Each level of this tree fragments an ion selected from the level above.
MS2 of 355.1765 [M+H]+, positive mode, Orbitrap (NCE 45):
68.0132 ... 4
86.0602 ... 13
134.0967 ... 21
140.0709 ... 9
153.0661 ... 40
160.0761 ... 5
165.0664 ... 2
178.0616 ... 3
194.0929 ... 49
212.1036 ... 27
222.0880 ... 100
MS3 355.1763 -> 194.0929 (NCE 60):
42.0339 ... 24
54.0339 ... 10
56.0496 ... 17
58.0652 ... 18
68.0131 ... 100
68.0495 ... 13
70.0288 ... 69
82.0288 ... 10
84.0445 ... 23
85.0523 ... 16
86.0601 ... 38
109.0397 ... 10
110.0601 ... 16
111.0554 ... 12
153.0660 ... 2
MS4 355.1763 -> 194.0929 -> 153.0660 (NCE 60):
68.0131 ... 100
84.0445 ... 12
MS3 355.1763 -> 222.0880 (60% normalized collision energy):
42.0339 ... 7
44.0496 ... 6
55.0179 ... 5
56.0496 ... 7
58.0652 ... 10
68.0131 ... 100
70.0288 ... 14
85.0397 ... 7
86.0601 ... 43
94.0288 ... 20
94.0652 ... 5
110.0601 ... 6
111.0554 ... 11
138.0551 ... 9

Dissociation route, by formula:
C19H23N4O3+ -(C10H11NO)-> C9H12N3O2+ -(C2H3N)-> C7H9N2O2+
C19H23N4O3+ -(C9H11N)-> C10H12N3O3+
What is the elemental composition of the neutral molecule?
C19H22N4O3
Which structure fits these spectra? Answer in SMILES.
c1cccc2c1CC(C)N2C(=O)Cc1nc(=O)cc(N2CCOCC2)[nH]1
